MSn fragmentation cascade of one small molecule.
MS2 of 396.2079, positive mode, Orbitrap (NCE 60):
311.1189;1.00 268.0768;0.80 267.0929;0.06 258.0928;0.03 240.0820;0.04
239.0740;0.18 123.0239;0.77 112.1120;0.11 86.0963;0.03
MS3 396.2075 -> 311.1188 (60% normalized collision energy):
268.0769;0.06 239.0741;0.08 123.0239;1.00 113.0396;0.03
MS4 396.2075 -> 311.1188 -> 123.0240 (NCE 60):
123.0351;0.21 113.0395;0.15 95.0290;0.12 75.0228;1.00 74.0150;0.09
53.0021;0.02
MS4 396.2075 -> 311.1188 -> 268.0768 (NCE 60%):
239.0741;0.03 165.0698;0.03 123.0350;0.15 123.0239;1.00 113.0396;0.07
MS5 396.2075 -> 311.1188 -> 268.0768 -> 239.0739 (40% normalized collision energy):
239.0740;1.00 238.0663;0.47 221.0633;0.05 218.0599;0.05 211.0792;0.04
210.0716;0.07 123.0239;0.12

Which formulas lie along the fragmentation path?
C23H27FN3O2+ -(C5H11N)-> C18H16FN2O2+ -(C11H12N2O)-> C7H4FO+
C23H27FN3O2+ -(C5H11N)-> C18H16FN2O2+ -(C2H5N)-> C16H11FNO2+ -(CHO)-> C15H10FNO+
Q: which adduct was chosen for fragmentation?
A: [M+H]+
Q: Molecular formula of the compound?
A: C23H26FN3O2
Q: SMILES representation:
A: O=C(NCCN1CCCCC1)c1ccc2c(c1)N(C(=O)c1ccc(F)cc1)CC2
